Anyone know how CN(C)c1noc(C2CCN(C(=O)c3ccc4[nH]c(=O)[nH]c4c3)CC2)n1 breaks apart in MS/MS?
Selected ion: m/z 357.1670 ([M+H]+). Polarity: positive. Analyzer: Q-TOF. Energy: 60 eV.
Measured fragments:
161.0353[435]
133.0401[1000]
105.0451[571]
78.0338[41]
Collision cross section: 192.1
